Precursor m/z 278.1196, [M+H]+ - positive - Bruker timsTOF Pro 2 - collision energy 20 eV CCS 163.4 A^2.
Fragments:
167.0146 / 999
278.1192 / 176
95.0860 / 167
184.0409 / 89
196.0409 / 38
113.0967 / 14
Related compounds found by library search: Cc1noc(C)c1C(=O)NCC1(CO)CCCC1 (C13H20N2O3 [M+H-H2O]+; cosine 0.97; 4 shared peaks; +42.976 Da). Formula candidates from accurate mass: C10H19F4NOS (-0.1 ppm), C15H16FNO3 (+3.3 ppm), C10H14F3N5O (-9.8 ppm); 22 CHNOPSFCl formulas within 10 ppm. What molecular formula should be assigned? C15H16FNO3. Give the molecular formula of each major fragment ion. 184.0409 C8H7FNO3+, 167.0146 C8H4FO3+, 95.0860 C7H11+. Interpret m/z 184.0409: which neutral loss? C7H10. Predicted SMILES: C(=O)(NCC1(C2CC2)CC1)c1ccc(C(=O)O)cc1F.
